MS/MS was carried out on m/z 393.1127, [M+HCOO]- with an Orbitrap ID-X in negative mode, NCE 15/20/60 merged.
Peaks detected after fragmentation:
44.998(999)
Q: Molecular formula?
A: C17H20N2O4S
Q: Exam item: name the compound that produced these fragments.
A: {1-[1-(4-methylbenzenesulfonyl)-1H-pyrrole-3-carbonyl]pyrrolidin-3-yl}methanol
Q: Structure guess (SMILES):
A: Cc1ccc(S(=O)(=O)n2ccc(C(=O)N3CCC(CO)C3)c2)cc1
